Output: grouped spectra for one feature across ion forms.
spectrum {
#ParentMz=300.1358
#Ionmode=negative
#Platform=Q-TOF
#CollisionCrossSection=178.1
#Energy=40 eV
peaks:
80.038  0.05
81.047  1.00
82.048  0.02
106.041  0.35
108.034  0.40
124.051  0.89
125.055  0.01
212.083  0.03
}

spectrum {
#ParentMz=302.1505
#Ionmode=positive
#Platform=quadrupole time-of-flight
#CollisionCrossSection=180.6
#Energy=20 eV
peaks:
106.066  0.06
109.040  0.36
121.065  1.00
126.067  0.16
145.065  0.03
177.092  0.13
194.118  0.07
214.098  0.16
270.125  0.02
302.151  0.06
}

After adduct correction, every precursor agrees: 301.1431 from 300.1358 as [M-H]-, 301.1432 from 302.1505 as [M+H]+.
1. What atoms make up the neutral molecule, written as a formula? C16H19N3O3
2. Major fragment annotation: from the [M+H]+ precursor, 214.098 C12H12N3O+, 194.118 C11H16NO2+, 177.092 C11H13O2+, 126.067 C5H8N3O+, 109.040 C5H5N2O+
3. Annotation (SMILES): COC(=O)C(C)C(NC(=O)c1cn[nH]c1C)c1ccccc1
4. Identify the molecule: methyl 2-methyl-3-[(5-methyl-1H-pyrazol-4-yl)formamido]-3-phenylpropanoate
